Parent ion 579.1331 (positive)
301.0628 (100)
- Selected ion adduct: [2M+Na]+
- What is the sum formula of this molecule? C13H14N2O3S
- Instrument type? Bruker timsTOF Pro 2
- CE: 40 eV
- CCS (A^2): 231.3
